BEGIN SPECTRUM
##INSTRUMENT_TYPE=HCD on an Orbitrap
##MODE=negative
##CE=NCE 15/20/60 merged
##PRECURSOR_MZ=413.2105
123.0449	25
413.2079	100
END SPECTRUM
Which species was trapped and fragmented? [M+Cl]-. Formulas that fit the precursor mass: C18H30F4N4 (+1.2 ppm), C22H34O5 (+1.3 ppm), C19H35FO6 (-1.8 ppm), C15H31F5N4O (-1.9 ppm), C15H32ClFN8 (-3.0 ppm); 16 CHNOPSFCl formulas within 5 ppm. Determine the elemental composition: C22H34O5. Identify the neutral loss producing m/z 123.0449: C15H27ClO3. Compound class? Lipids and lipid-like molecules > Prenol lipids > Terpene lactones. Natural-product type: Terpenoids / Diterpenoids / Labdane diterpenoids. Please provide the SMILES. CC(=O)OC1CC(C)C(O)(CCC2=CC(=O)OC2)C2(C)CCCC(C)(C)C12. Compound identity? vitexilactone. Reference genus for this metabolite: Vitex.
